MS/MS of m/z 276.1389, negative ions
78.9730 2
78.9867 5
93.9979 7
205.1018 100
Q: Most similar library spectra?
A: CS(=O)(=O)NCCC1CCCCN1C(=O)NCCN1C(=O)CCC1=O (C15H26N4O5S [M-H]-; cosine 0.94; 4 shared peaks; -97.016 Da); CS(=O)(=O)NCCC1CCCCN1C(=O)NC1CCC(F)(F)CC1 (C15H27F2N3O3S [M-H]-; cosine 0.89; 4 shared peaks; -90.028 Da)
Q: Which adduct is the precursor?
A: [M-H]-
Q: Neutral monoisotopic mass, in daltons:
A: 277.1460
Q: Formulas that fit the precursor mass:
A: C11H23N3O3S (+0.6 ppm), C13H24ClNO3 (+6.2 ppm), C9H20FN7S (-8.4 ppm); 13 CHNOPSFCl formulas within 10 ppm
Q: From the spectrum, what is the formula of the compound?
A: C11H23N3O3S
Q: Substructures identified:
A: sulfonamide; urea; piperidine
Q: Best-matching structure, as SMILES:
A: CCNC(=O)N1CCCCC1CCNS(C)(=O)=O
Q: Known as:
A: N-ethyl-2-(2-methanesulfonamidoethyl)piperidine-1-carboxamide
Q: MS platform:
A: Bruker timsTOF Pro 2
Q: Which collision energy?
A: stepped 20/40/60 eV
Q: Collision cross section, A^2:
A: 164.5
